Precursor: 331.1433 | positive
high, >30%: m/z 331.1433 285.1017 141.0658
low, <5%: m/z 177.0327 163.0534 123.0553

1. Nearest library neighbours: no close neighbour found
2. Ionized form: [M+H]+
3. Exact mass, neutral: 330.1362
4. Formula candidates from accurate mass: C13H22N4O4S (-0.5 ppm), C13H28ClO5P (-0.8 ppm), C16H18F4N2O (+1.5 ppm); 30 CHNOPSFCl formulas within 5 ppm
5. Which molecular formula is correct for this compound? C13H22N4O4S
6. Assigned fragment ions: 285.1017 C11H17N4O3S+; 177.0327 C5H9N2O3S+; 141.0658 C6H9N2O2+; 123.0553 C6H7N2O+
7. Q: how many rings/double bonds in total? 5
8. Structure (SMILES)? CCOC(=O)N1CCCN(S(=O)(=O)c2cn(C)c(C)n2)CC1
9. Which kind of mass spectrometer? Orbitrap ID-X
10. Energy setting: 20% (normalized)
